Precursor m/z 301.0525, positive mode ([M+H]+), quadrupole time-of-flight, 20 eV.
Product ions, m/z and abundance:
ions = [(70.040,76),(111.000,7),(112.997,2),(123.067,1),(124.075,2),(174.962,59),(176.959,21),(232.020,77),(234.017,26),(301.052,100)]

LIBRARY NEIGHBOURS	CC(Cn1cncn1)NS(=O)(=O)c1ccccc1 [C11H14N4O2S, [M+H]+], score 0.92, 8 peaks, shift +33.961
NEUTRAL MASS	300.0448
CANDIDATE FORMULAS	C8H13F5O4S (-0.8 ppm), C11H13ClN4O2S (+1.5 ppm), C9H12N6O2S2 (-3.6 ppm), C8H12Cl2F2N6 (-5.4 ppm); 66 CHNOPSFCl formulas within 10 ppm
FORMULA	C11H13ClN4O2S
PRECURSOR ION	C11H14ClN4O2S+
SMILES	CC(Cn1cncn1)NS(=O)(=O)c1ccc(Cl)cc1
